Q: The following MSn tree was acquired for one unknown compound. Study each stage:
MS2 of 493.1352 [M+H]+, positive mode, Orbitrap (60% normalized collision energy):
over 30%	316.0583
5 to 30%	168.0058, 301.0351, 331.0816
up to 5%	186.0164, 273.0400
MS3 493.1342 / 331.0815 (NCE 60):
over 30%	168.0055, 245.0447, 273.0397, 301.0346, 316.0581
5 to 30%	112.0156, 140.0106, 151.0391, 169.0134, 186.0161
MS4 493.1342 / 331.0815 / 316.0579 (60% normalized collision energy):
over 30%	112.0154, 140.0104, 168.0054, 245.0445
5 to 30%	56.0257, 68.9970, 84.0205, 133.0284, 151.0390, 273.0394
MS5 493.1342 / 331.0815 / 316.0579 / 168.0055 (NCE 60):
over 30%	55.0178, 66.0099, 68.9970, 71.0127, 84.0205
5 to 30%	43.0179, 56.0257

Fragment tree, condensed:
C23H25O12+, minus C6H10O5 gives C17H15O7+, minus CH3 gives C16H12O7+
Formula: C23H24O12
Np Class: Shikimates and Phenylpropanoids; Flavonoids
Smiles: C(O)C1OC(Oc2cc3oc(-c4ccc(O)c(OC)c4)cc(=O)c3c(O)c2OC)C(O)C(O)C1O
Name: jaceoside
Main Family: Asteraceae
